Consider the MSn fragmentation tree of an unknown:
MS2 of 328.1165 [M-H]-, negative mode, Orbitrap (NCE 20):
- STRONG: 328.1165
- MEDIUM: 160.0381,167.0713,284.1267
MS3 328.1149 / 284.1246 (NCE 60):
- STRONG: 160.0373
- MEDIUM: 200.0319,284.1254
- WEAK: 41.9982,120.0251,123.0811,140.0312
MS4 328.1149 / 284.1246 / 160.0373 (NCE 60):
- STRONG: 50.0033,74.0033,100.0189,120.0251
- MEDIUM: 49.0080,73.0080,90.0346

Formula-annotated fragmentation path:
C16H17F3NO3-, minus CO2 gives C15H17F3NO-, minus C8H12O gives C7H5F3N-
Q: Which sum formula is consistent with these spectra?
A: C16H18F3NO3
Q: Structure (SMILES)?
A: O=C(O)CC1(CC(=O)Nc2ccc(C(F)(F)F)cc2)CCCC1
Q: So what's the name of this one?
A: (1-{2-oxo-2-[4-(trifluoromethyl)anilino]ethyl}cyclopentyl)acetic acid
